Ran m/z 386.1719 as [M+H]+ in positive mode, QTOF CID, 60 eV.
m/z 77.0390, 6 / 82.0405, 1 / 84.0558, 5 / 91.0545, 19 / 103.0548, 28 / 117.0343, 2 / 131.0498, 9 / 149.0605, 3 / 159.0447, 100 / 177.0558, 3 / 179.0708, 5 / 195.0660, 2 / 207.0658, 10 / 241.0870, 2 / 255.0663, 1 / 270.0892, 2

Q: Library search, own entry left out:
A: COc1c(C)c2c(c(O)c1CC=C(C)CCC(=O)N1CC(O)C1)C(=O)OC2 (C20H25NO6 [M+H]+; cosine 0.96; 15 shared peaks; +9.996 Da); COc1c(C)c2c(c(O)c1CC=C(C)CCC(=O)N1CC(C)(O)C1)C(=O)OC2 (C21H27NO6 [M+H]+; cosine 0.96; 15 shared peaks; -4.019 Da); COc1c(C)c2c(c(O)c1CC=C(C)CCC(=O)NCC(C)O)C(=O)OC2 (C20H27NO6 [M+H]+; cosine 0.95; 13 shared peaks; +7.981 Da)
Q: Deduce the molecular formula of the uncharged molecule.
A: C20H23N3O5
Q: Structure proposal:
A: COc1c(C)c2c(c(O)c1CC=C(C)CCC(=O)Nc1cn[nH]c1)C(=O)OC2
